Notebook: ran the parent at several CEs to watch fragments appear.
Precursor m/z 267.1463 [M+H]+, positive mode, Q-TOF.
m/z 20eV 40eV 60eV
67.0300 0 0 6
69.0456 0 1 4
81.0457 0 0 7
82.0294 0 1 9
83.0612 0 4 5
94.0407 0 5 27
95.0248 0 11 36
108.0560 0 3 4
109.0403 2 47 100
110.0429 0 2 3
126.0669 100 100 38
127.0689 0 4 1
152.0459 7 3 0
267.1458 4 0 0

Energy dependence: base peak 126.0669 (C5H8N3O+) at low CE -> 109.0403 (C5H5N2O+) at high CE.
fragments: 126.0669 C5H8N3O+, 109.0403 C5H5N2O+, 95.0248 C4H3N2O+, 94.0407 C4H4N3+
formula: C12H18N4O3
smiles: COc1nccc(NC(=O)NCC2CCOCC2)n1
